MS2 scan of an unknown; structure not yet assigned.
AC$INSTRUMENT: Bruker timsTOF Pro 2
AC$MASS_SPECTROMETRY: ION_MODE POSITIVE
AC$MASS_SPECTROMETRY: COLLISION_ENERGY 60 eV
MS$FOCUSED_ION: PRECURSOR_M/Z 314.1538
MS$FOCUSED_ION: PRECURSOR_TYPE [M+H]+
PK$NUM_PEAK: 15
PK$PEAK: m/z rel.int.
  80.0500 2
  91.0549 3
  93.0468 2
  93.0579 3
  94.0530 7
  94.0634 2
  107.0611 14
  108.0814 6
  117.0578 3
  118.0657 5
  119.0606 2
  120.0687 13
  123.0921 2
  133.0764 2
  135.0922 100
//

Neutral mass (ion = [M+H]+): 314.1538 - 1.0073 = 313.1465 Da.
34 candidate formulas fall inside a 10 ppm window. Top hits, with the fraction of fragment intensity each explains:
C12H17F2N7O +0.8 ppm, 100%
C14H21ClFN5 -1.4 ppm, 100%
C14H23N3O3S +1.6 ppm, 100%
C12H20FN7S -6.3 ppm, 100%
C15H24NO4P +7.1 ppm, 100%
Coverage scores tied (C14H23N3O3S, C12H17F2N7O); formula set to C14H23N3O3S (+1.6 ppm, RDBE 5).
Fragment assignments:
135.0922 C8H11N2+, loss of C6H13NO3S
120.0687 C7H8N2+, loss of C7H16NO3S
118.0657 C8H8N+, loss of C6H16N2O3S
107.0611 C6H7N2+, loss of C8H17NO3S
94.0530 C5H6N2+, loss of C9H18NO3S
Possible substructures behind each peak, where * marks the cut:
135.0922 *Cc1cn2c(n1)CCCC2
120.0687 *c1cn2c(n1)CCCC2
Structure: O=S(=O)(CC1CCOCC1)NCc1cn2c(n1)CCCC2 (C14H23N3O3S).
